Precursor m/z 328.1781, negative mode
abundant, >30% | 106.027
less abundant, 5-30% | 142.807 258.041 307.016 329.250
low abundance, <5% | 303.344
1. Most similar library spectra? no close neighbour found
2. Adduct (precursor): [M-H]-
3. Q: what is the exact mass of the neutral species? 329.1852
4. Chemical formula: C17H23N5O2
5. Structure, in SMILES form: CC1(C)CN(C(=O)Cn2cnc(C#N)n2)CC2(CC3CCC2C3)O1
6. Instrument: Bruker timsTOF Pro 2
7. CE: 40 eV
8. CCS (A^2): 199.3
